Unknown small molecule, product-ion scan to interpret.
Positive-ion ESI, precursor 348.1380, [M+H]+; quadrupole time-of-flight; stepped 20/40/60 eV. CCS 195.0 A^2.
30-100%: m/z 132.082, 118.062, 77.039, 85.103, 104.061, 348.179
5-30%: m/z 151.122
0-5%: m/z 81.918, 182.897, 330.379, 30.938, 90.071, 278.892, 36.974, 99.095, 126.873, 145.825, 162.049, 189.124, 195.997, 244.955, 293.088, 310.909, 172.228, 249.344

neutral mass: 347.1304
precursor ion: C17H22N3O3S+
fragments: 132.082 C9H10N+, 104.061 C8H8+, 77.039 C6H5+
diagnostic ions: 77.039 = phenyl
formula: C17H21N3O3S
rdbe: 9
groups: amide; aniline nitrogen; sulfonamide; benzene ring
name: N-{1-[4-(1,1-dioxo-1lambda6,2-thiazolidin-2-yl)phenyl]ethyl}-2-methyl-1H-pyrrole-3-carboxamide
smiles: Cc1[nH]ccc1C(=O)NC(C)c1ccc(N2CCCS2(=O)=O)cc1
